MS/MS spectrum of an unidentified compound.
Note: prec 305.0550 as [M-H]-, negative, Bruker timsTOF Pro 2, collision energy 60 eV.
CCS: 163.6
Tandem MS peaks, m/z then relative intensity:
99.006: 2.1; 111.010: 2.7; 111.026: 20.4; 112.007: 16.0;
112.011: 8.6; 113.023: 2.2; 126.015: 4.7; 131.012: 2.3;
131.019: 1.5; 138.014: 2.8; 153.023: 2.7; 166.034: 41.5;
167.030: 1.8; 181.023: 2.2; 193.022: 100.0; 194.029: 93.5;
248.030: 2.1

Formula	C15H9F3N2O2
Groups	benzene ring, pyrimidine, aryl fluoride
Smiles	O=c1[nH]c(COc2ccc(F)cc2)nc2cc(F)c(F)cc12
